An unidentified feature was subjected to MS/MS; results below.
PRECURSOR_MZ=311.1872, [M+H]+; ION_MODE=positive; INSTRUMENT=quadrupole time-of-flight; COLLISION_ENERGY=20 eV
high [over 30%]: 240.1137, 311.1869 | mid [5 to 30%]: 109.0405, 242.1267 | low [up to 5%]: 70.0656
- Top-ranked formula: C18H22N4O
- Structure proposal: Cn1cc(C(=O)N2CCc3c(CN4CCCC4)cccc32)cn1
- Annotated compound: 1-(1-methyl-1H-pyrazole-4-carbonyl)-4-[(pyrrolidin-1-yl)methyl]-2,3-dihydro-1H-indole
